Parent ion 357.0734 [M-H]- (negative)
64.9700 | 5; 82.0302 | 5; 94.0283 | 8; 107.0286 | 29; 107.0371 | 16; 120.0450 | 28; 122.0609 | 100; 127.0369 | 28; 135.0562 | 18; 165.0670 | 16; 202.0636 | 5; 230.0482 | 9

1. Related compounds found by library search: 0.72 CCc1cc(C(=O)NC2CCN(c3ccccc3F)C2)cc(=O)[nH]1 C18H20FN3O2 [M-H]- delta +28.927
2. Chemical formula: C15H16F2N2O4S
3. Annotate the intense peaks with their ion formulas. 165.0670 C8H9N2O2-, 135.0562 C7H7N2O-, 127.0369 C7H5F2-, 122.0609 C7H8NO-, 120.0450 C7H6NO-
4. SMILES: Cc1cc(F)c(C(=O)N2CC3(C2)C(C(N)=O)CCS3(=O)=O)c(F)c1
5. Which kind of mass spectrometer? Bruker timsTOF Pro 2
6. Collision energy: 40 eV
7. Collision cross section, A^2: 187.3
